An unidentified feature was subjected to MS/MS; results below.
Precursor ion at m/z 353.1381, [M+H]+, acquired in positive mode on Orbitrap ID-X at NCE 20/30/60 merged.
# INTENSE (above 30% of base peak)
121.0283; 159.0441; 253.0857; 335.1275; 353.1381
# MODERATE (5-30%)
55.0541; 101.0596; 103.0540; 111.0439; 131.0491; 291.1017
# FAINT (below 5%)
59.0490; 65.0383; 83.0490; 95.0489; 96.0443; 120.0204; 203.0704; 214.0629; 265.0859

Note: [M+H]+ assumed; M = 353.1381 - 1.0073 = 352.1308 Da.
Even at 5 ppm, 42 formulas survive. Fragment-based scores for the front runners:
C19H22F2O2S -0.1 ppm, 99%
C21H20O5 -0.7 ppm, 99%
C12H22FN4O5P -1.0 ppm, 95%
Rather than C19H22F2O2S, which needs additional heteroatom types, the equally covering C21H20O5 is selected (-0.7 ppm, RDBE 12).
Observed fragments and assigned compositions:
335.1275 C21H19O4+, loss of water (H2O)
253.0857 C16H13O3+, loss of C5H8O2
159.0441 C10H7O2+, loss of C11H14O3
121.0283 C7H5O2+, loss of C14H16O3
55.0541 C4H7+, loss of C17H14O5
Fragment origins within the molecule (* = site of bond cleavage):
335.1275 *C(=O)CCCCOc1ccc(C(=O)c2ccc(OCC#C)cc2)cc1
253.0857 *Oc1ccc(C(=O)c2ccc(OCC#C)cc2)cc1
159.0441 *C(=O)c1ccc(OCC#C)cc1
55.0541 *CCCC*
Solution: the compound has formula C21H20O5 and SMILES C#CCOc1ccc(C(=O)c2ccc(OCCCCC(=O)O)cc2)cc1.
